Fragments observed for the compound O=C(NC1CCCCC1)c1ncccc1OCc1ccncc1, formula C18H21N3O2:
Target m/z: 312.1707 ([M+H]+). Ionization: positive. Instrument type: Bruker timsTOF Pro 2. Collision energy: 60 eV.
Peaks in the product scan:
Mass	abundance (%)	label
93.0578	100	C6H7N+
157.0765	43	C10H9N2+
92.0501	39	C6H6N+
156.0689	35	C10H8N2+
130.0654	25
185.0714	13	C11H9N2O+
184.0638	9	C11H8N2O+
155.0613	5	C10H7N2+
120.0451	4	C7H6NO+
108.0446	4	C6H6NO+
94.0290	4	C5H4NO+
80.0500	4	C5H6N+
142.0534	4	C9H6N2+
78.0342	4	C5H4N+
168.0686	3	C11H8N2+
187.0864	3	C11H11N2O+
